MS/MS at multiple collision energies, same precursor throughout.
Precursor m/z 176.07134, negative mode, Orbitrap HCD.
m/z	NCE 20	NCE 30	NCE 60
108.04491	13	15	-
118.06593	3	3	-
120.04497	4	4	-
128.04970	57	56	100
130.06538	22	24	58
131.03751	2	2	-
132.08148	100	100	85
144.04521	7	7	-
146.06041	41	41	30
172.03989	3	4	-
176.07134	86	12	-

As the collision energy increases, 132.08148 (C9H10N-) gives way to 128.04970 (C9H6N-) as the dominant ion.
Adduct	[M-H]-
Fragments	146.06041 C9H8NO-, 132.08148 C9H10N-, 130.06538 C9H8N-, 128.04970 C9H6N-, 108.04491 C6H6NO-
Formula	C10H11NO2
Smiles	O=C(O)c1ccnc2c1CCCC2
